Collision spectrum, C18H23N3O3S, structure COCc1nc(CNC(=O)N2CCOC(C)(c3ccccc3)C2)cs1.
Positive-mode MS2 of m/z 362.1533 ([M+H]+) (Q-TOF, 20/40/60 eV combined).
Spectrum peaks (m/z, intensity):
high (above 30% of base peak)	142.0325 [C6H8NOS+], 153.0121 [C6H5N2OS+], 178.1230 [C11H16NO+], 185.0383
mid (5-30%)	85.0112, 91.0548 [C7H7+], 115.0546 [C9H7+], 117.0694 [C9H9+], 135.0808 [C9H11O+], 362.1536 [C18H24N3O3S+]
low (below 5%)	133.0890 [C9H11N+], 134.0963 [C9H12N+]
